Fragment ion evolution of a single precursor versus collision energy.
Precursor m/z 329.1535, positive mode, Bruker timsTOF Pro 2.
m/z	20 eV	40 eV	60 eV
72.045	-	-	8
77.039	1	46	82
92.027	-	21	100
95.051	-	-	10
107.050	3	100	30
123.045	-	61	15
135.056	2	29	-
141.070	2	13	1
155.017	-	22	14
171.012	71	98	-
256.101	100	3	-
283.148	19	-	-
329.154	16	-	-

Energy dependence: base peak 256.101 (C12H18NO3S+) at low CE -> 92.027 (C6H4O+) at high CE.
Q: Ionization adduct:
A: [M+H]+
Q: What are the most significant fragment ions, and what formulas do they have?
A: 283.148 C14H23N2O2S+, 256.101 C12H18NO3S+, 171.012 C7H7O3S+, 155.017 C7H7O2S+, 107.050 C7H7O+, 95.051 C6H7O+, 92.027 C6H4O+, 77.039 C6H5+
Q: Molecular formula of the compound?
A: C15H24N2O4S
Q: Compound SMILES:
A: COc1ccc(S(=O)(=O)NC(CC(C)C)C(=O)N(C)C)cc1
